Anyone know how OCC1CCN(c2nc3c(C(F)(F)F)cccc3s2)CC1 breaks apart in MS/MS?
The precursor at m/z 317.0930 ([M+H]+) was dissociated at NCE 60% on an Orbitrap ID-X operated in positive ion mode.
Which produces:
+++ [over 30%] | 207.0224, 297.0870 [C14H15F2N2OS+]
++ [5 to 30%] | 184.0027 [C8H4F2NS+], 189.0116, 199.0136 [C8H5F2N2S+], 211.0137 [C9H5F2N2S+], 257.0744 [C14H13N2OS+]
+ [up to 5%] | 180.0114
